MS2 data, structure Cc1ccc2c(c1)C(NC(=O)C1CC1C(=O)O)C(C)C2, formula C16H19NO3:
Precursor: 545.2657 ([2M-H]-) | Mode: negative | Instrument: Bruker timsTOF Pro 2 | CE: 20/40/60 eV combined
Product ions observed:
> 30 %: 272.1303 [C16H18NO3-] | 5–30 %: 84.0466 [C4H6NO-], 228.1396 [C15H18NO-] | ≤ 5 %: 143.0870 [C11H11-]
Collision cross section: 231.1
